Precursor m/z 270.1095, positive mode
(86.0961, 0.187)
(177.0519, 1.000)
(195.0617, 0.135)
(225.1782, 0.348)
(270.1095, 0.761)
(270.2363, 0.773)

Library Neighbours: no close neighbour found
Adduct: [M+Na]+
Formula: C14H17NO3
Fragments: 177.0519 C8H10NaO3+, 86.0961 C5H12N+
Name: 2-(phenylcarbamoyl)cyclohexane-1-carboxylic Acid
Smiles: O=C(O)C1CCCCC1C(=O)Nc1ccccc1
Instrument: Orbitrap ID-X
Collision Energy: 20% (normalized)
